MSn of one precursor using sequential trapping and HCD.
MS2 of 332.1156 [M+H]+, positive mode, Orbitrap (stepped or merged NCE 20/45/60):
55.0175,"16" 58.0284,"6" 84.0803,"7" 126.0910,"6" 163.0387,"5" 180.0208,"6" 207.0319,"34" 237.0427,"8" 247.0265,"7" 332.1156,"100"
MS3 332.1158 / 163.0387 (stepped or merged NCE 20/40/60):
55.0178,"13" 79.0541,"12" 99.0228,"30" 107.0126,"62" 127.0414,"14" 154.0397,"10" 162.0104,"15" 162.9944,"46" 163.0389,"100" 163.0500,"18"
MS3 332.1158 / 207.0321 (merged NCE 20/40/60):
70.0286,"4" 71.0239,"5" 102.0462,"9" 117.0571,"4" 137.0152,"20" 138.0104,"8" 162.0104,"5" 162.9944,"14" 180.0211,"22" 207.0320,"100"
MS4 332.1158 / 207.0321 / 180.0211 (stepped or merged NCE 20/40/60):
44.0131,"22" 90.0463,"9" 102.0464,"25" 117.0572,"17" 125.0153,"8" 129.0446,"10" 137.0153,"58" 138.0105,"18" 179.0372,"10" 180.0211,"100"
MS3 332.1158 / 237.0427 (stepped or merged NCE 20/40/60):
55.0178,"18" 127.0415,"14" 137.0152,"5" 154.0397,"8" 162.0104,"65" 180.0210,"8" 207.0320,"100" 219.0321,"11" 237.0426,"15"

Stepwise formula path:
C17H19ClN3O2+, minus C7H11NO gives C10H8ClN2O+, minus CHN gives C9H7ClNO+
1. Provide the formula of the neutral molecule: C17H18ClN3O2
2. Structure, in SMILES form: O=C(Cn1cnc(-c2ccc(Cl)cc2)cc1=O)NC1CCCC1
